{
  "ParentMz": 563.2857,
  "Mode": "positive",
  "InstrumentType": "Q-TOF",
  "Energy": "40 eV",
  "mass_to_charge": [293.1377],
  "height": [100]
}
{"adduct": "[2M+Na]+", "neutral_mass": "270.1481", "formula": "C15H18N4O", "precursor_ion": "C30H36N8NaO2+"}
